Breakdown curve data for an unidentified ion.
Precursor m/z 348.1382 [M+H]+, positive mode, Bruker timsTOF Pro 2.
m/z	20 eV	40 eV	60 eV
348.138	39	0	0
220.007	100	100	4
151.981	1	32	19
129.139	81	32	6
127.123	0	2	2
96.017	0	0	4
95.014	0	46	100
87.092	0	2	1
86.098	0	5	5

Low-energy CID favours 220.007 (C10H6NO3S+), whereas high-energy CID favours 95.014 (C5H3O2+).
Q: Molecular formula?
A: C17H21N3O3S
Q: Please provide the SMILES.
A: CCCN1CCN(C(=O)c2ccsc2NC(=O)c2ccco2)CC1
